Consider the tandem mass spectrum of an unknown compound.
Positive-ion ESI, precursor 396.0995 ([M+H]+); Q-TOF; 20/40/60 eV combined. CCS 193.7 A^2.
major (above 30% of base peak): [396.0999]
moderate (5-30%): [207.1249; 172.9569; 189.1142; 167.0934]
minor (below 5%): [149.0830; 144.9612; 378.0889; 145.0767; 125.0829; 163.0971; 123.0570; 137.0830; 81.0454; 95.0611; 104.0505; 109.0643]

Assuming [M+H]+, subtracting the adduct gives 396.0995 - 1.0073 = 395.0922 Da for the neutral.
Only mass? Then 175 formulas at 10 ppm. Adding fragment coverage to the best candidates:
C12H16ClF2N7O4 +0.5 ppm, 100%
C13H14FN9O3S -0.5 ppm, 100%
C17H19Cl2N5O2 +1.6 ppm, 100%
Rather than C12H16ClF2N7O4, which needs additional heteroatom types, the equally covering C17H19Cl2N5O2 is selected (+1.6 ppm, RDBE 10).
Observed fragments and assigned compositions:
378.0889 C17H18Cl2N5O+, loss of water (H2O)
207.1249 C10H15N4O+, loss of C7H5Cl2NO
189.1142 C10H13N4+, loss of C7H7Cl2NO2
172.9569 C7H3Cl2O+, loss of C10H17N5O
167.0934 C7H11N4O+, loss of C10H9Cl2NO
149.0830 C7H9N4+, loss of C10H11Cl2NO2
144.9612 C6H3Cl2+, loss of C11H17N5O2
Identified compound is 2,5-dichloro-N-{[(2R,4R)-4-hydroxy-1-[6-(methylamino)pyrimidin-4-yl]pyrrolidin-2-yl]methyl}benzamide; C17H19Cl2N5O2; CNc1cc(N2CC(O)CC2CNC(=O)c2cc(Cl)ccc2Cl)ncn1
